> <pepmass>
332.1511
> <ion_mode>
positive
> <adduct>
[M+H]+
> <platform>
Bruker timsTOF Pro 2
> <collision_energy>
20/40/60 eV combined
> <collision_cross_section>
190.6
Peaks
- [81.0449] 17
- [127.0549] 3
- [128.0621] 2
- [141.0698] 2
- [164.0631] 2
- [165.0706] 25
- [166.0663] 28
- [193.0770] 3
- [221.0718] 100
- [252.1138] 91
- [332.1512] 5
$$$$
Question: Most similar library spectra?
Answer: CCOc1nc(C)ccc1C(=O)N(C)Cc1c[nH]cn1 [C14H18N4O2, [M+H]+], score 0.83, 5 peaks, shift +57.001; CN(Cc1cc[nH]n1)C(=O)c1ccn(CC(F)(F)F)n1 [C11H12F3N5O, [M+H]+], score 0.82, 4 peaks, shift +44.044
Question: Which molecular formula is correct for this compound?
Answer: C19H17N5O
Question: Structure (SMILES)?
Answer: CN(Cc1c[nH]cn1)C(=O)c1cc(-c2ccc3ccccc3c2)[nH]n1
